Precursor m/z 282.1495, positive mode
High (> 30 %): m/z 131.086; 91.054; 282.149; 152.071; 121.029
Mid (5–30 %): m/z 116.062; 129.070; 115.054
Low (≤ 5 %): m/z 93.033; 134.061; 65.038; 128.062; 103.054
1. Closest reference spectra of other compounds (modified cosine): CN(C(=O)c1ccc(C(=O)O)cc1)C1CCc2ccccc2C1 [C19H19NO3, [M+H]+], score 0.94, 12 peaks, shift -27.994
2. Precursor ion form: [M+H]+
3. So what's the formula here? C18H19NO2
4. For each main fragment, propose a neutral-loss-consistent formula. 152.071 C8H10NO2+; 131.086 C10H11+; 121.029 C7H5O2+; 116.062 C9H8+; 91.054 C7H7+
5. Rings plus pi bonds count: 10
6. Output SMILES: c12ccccc1CCC(N(C)C(=O)c1ccccc1O)C2
7. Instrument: Bruker timsTOF Pro 2
8. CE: 20/40/60 eV combined
9. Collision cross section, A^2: 167.1
